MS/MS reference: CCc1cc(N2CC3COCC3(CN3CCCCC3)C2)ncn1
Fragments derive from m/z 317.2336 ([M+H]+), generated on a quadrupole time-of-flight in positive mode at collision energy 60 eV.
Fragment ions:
220.1449 32 C12H18N3O+
205.1199 6 C11H15N3O+
202.1342 4 C12H16N3+
188.1186 14 C11H14N3+
174.1031 7 C10H12N3+
162.1027 4 C9H12N3+
150.1032 8 C8H12N3+
136.0877 30 C7H10N3+
124.0876 4 C6H10N3+
109.0765 21 C6H9N2+
108.0687 3 C6H8N2+
98.0968 100 C6H12N+
96.0812 4 C6H10N+
94.0526 6 C5H6N2+
80.0497 3 C5H6N+
70.0650 11 C4H8N+
